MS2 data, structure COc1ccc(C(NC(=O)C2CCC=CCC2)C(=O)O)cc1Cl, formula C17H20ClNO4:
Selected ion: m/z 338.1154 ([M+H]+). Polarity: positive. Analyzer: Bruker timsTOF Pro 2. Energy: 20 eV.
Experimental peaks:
m/z 95.086: 0.917; m/z 123.081: 0.184; m/z 140.108: 0.131; m/z 155.025: 0.021; m/z 170.037: 0.113; m/z 199.016: 1.000; m/z 338.114: 0.023
CCS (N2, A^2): 182.1
